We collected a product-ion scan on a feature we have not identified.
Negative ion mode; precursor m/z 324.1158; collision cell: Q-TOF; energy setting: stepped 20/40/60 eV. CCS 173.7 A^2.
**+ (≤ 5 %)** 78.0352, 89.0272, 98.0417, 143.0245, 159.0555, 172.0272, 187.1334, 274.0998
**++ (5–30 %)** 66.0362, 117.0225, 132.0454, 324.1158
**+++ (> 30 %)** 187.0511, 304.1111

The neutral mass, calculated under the [M-H]- assumption, is 324.1158 + 1.0073 = 325.1231 Da.
45 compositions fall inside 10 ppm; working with C15H17F2N3O3 (-2.2 ppm; RDBE 8).
Key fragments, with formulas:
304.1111 C15H15FN3O3-, loss of hydrogen fluoride (FH)
187.0511 C10H7N2O2-, loss of C5H9F2NO
159.0555 C9H7N2O-, loss of C6H9F2NO2
132.0454 C8H6NO-, loss of C7H10F2N2O2
117.0225 C7H3NO-, loss of C8H13F2N2O2
Cleavage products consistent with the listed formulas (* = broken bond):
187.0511 *C(=O)NCc1ccc(C#N)c(OC)c1
159.0555 *NCc1ccc(C#N)c(OC)c1
132.0454 *c1ccc(C#N)c(OC)c1
117.0225 *Oc1cc(*)ccc1C#N
The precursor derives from N-[(4-cyano-3-methoxyphenyl)methyl]-4,4-difluoro-2-(hydroxymethyl)pyrrolidine-1-carboxamide (C15H17F2N3O3), SMILES COc1cc(CNC(=O)N2CC(F)(F)CC2CO)ccc1C#N.
